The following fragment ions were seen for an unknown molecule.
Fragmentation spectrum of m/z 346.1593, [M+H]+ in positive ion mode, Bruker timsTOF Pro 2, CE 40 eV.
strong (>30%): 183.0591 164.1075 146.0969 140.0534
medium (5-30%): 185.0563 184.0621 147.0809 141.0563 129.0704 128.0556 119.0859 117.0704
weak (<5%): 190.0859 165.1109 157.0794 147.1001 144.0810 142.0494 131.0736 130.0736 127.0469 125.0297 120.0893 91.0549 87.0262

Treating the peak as [M+H]+ leaves a neutral of 346.1593 - 1.0073 = 345.1520 Da.
59 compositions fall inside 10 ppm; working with C18H23N3O2S (+2.7 ppm; RDBE 9).
Top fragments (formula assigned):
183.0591 C8H11N2OS+, loss of C10H13NO
164.1075 C10H14NO+, loss of C8H10N2OS
146.0969 C10H12N+, loss of C8H12N2O2S
140.0534 C7H10NS+, loss of C11H14N2O2
129.0704 C10H9+, loss of C8H15N3O2S
Pieces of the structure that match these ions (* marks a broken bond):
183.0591 *C(=O)NCCc1ncc(CC)s1
164.1075 *N1CCc2ccccc2C1CO
146.0969 *CC1c2ccccc2CCN1*
140.0534 *CCc1ncc(CC)s1
Pretty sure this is CCc1cnc(CCNC(=O)N2CCc3ccccc3C2CO)s1 - formula checks out as C18H23N3O2S.
